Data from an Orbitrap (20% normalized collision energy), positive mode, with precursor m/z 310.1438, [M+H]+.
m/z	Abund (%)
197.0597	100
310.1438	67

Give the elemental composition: C19H19NO3
Which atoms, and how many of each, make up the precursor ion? C19H20NO3+
Detected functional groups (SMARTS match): amide; benzene ring; morpholine; pyrrolidine
Write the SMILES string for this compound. C12CCC(COC1)N2C(=O)c1ccc(Oc2ccccc2)cc1
